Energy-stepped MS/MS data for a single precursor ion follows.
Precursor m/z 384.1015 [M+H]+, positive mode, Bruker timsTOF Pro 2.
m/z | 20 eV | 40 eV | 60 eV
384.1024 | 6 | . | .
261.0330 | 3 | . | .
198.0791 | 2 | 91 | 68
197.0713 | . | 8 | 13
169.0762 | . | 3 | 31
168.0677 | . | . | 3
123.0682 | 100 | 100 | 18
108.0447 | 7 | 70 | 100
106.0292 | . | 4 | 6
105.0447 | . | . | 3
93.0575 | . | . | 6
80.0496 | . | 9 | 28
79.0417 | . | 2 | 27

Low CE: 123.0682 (C7H9NO+) most intense. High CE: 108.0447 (C6H6NO+) most intense.
FRAGMENTS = 197.0713 C12H9N2O+; 169.0762 C11H9N2+; 123.0682 C7H9NO+; 108.0447 C6H6NO+; 80.0496 C5H6N+; 79.0417 C5H5N+
FORMULA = C19H17N3O4S
SMILES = COc1ccccc1NS(=O)(=O)c1ccc(NC(=O)c2ccncc2)cc1
